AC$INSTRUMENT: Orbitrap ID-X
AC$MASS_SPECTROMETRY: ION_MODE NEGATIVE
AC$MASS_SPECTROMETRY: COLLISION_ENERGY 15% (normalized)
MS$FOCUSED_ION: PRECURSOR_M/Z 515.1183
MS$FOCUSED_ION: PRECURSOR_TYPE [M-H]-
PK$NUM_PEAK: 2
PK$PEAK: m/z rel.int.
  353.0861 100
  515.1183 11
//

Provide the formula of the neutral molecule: C25H24O12
Common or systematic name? Dicaffeoylquinic acid
Resolved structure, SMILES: O=C(C=Cc1ccc(O)c(O)c1)OC1CC(O)(C(=O)O)CC(OC(=O)C=Cc2ccc(O)c(O)c2)C1O
Anyone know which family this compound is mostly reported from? Asteraceae
